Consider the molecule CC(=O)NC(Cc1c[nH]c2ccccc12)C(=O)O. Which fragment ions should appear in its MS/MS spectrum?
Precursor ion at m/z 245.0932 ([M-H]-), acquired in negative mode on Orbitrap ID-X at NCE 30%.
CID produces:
strong (>30%): 74.024 [C2H4NO2-] 203.082 [C11H11N2O2-]
medium (5-30%): 58.029 [C2H4NO-] 116.050 [C8H6N-] 98.024 [C4H4NO2-] 116.035 [C4H6NO3-] 70.029 [C3H4NO-] 159.093 [C10H11N2-] 72.045 [C3H6NO-] 201.103 [C12H13N2O-] 130.066 [C9H8N-] 245.092 [C13H13N2O3-]
